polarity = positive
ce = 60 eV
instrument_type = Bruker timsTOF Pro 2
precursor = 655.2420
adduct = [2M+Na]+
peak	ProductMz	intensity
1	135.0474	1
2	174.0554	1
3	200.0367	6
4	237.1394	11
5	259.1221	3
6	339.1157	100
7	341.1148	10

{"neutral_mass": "316.1257", "formula": "C14H21FN2O3S", "smiles": "Cc1ccc(CNC(=O)NC(C)CCS(C)(=O)=O)cc1F"}
